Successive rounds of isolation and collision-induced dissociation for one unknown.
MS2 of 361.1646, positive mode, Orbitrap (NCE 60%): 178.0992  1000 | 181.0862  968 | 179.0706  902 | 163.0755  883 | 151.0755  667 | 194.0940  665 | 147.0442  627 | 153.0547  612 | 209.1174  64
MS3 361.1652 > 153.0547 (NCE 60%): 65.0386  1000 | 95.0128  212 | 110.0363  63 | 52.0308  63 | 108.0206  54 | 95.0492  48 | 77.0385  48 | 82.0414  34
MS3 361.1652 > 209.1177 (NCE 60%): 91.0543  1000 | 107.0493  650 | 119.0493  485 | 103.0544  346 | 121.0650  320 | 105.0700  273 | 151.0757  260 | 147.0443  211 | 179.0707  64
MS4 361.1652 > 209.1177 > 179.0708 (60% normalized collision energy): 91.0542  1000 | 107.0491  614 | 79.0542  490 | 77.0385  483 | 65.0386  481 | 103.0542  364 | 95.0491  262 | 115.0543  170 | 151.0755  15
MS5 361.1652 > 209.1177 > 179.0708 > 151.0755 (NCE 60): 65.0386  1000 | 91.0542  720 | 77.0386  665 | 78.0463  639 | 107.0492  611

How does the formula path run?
C20H25O6+ -(C12H16O3)-> C8H9O3+
C20H25O6+ -(C8H8O3)-> C12H17O3+ -(C2H6)-> C10H11O3+ -(CO)-> C9H11O2+
Adduct: [M+H]+
Formula: C20H24O6
Class: Benzenoids > Benzene and substituted derivatives > Phenylpropanes
Smiles: O(c1ccc(C=O)cc1OC)C(C)Cc1cc(OC)c(OC)c(OC)c1
Name: 3-methoxy-4-[1-(3,4,5-trimethoxyphenyl)propan-2-yloxy]benzaldehyde
